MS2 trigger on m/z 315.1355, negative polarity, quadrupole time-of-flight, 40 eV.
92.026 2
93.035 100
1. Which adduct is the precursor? [M-H]-
2. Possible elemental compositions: C17H20N2O4 (+1.5 ppm), C14H21FN2O5 (-2.1 ppm), C14H27ClF2OS (-3.6 ppm), C10H25N2O7P (+9.0 ppm), C14H24N2O4S (-9.2 ppm); 47 CHNOPSFCl formulas within 10 ppm
3. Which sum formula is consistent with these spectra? C17H20N2O4
4. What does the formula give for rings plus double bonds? 9
5. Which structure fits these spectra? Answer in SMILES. Cc1cc(C2CCCN2CCOc2cccc(C(=O)O)c2)on1
